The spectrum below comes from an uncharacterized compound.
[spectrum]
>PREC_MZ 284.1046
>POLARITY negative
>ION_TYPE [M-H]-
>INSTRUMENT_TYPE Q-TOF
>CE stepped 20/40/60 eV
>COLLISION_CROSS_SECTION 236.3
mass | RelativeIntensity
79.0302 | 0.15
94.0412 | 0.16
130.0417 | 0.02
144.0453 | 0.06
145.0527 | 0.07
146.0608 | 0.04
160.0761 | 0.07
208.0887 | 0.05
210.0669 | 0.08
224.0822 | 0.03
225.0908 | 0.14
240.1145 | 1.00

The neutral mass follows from [M-H]- as 284.1046 + 1.0073 = 285.1119 Da.
Of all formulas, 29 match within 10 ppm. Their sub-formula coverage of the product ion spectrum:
C7H17ClFN7O2 +0.9 ppm, 83%
C8H21ClN5O2P -0.9 ppm, 83%
C15H15N3O3 +1.9 ppm, 100%
C12H16FN3O4 -2.1 ppm, 96%
C9H16N7O2P +5.5 ppm, 100%
Rather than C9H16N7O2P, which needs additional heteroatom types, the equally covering C15H15N3O3 is selected (+1.9 ppm, RDBE 10).
Peak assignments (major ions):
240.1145 C14H14N3O-, loss of carbon dioxide (CO2)
210.0669 C12H8N3O-, loss of C3H6O2 (methyl acetate or propionic acid)
208.0887 C13H10N3-, loss of C2H4O3
160.0761 C10H10NO-, loss of C5H4N2O2
146.0608 C9H8NO-, loss of C6H6N2O2
145.0527 C9H7NO-, loss of C6H7N2O2
144.0453 C9H6NO-, loss of C6H8N2O2
94.0412 C4H4N3-, loss of C11H10O3
79.0302 C4H3N2-, loss of C11H11NO3
Explained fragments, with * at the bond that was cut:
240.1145 *c1cncnc1N1CCc2c(cccc2OC)C1
208.0887 *c1cncnc1N1CCc2c(*)cccc2C1
160.0761 *N1CCc2c(cccc2OC)C1
146.0608 *Oc1cccc2c1CCN(*)C2
We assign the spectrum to 4-(5-methoxy-1,2,3,4-tetrahydroisoquinolin-2-yl)pyrimidine-5-carboxylic acid, formula C15H15N3O3, SMILES COc1cccc2c1CCN(c1ncncc1C(=O)O)C2.
